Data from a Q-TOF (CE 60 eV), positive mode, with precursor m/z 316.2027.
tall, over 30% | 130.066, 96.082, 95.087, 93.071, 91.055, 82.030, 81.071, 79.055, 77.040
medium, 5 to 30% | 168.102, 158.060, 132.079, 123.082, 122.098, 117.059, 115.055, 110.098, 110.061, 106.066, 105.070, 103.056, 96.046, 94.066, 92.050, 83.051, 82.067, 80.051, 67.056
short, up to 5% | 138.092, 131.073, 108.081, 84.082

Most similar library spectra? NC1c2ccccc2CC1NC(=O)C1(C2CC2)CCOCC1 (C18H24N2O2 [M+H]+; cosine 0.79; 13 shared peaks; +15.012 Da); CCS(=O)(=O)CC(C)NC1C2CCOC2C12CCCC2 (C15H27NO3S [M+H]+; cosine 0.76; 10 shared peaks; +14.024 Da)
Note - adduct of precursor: [M+H]+
Which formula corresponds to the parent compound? C18H25N3O2
Structural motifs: primary amine; urea; benzene ring
Give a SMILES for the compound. NC1c2ccccc2CC1NC(=O)N1CC(C2CCOCC2)C1
Proposed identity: N-[(1R,2R)-1-amino-2,3-dihydro-1H-inden-2-yl]-3-(oxan-4-yl)azetidine-1-carboxamide
